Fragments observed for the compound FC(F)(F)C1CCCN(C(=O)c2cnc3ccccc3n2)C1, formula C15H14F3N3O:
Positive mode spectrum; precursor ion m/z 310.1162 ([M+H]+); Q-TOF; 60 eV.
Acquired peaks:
131.0609 4 C8H7N2+
130.0441 20
129.0456 87
102.0345 100
76.0186 3
75.0234 9
74.0156 2
CCS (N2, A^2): 163.3
